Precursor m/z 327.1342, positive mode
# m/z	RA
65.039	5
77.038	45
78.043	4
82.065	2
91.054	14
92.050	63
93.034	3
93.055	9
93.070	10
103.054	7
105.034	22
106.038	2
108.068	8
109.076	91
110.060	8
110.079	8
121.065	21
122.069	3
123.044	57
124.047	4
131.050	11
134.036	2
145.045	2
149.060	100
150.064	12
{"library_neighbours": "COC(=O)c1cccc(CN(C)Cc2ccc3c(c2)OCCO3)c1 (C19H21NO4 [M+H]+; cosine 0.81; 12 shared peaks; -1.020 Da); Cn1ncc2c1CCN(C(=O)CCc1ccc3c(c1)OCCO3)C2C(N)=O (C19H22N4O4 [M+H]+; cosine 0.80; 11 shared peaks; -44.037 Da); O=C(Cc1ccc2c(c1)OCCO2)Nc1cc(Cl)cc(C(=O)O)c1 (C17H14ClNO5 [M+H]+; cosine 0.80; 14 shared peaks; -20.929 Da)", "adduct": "[M+H]+", "formula": "C18H18N2O4", "precursor_ion": "C18H19N2O4+", "fragments": "149.060 C9H9O2+; 109.076 C6H9N2+; 92.050 C6H6N+", "diagnostic_ions": "91.054 = benzyl/tropylium, 77.038 = phenyl", "rdbe": "11", "smiles": "CC(=O)Nc1cccc(NC(=O)Cc2ccc3c(c2)OCCO3)c1", "name": "2-(2,3-dihydro-1,4-benzodioxin-6-yl)-N-(3-acetamidophenyl)acetamide", "instrument": "Bruker timsTOF Pro 2", "collision_energy": "60 eV", "ccs": "179.8"}
